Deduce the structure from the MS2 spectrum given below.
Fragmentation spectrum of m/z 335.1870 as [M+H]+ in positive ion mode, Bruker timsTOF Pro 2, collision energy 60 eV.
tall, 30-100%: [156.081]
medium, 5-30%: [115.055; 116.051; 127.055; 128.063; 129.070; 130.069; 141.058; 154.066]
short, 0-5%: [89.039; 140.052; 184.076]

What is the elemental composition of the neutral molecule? C20H22N4O. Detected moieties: amide, benzene ring, pyridine, piperidine, imidazole. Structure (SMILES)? Cc1ccc2nc(C)cc(C(=O)N3CCCC(n4ccnc4)C3)c2c1. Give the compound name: 4-[3-(1H-imidazol-1-yl)piperidine-1-carbonyl]-2,6-dimethylquinoline.
